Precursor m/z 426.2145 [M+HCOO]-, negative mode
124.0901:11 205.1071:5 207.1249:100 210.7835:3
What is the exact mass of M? 381.2165. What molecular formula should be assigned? C21H27N5O2. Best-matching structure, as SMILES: COc1ccnc(NC2CCN(C(=O)NC(c3ccccc3)C3CC3)CC2)n1. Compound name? N-[cyclopropyl(phenyl)methyl]-4-[(4-methoxypyrimidin-2-yl)amino]piperidine-1-carboxamide. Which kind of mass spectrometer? Bruker timsTOF Pro 2. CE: 40 eV. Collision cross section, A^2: 213.3.
